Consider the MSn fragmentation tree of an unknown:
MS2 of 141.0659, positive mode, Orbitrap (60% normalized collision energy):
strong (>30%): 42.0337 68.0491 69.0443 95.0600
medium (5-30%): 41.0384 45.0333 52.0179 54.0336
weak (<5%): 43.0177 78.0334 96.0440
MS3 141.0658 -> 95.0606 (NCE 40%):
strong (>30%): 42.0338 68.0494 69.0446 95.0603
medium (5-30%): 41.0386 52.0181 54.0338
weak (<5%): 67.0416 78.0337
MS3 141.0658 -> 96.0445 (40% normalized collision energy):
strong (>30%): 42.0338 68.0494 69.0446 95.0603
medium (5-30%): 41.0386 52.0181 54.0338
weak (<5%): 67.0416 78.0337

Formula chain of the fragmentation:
C6H9N2O2+ -(CH2O2)-> C5H7N2+
C6H9N2O2+ -(CH3NO)-> C5H6NO+
1. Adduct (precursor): [M+H]+
2. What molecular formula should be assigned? C6H8N2O2
3. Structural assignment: CC(C(=O)O)n1cccn1
4. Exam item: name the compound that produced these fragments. 2-(1H-pyrazol-1-yl)propanoic acid
